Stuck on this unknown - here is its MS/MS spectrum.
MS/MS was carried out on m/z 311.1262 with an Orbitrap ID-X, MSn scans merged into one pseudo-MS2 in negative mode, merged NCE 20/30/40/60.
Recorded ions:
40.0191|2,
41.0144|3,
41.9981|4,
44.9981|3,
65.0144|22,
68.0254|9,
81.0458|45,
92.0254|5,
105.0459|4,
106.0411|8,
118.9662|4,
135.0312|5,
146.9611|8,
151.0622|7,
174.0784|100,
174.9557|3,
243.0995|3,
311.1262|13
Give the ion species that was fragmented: [M-H]-
Which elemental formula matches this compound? C15H16N6O2
Q: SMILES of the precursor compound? Cc1nccn1-c1cc(NCCNC(=O)c2ccco2)ncn1
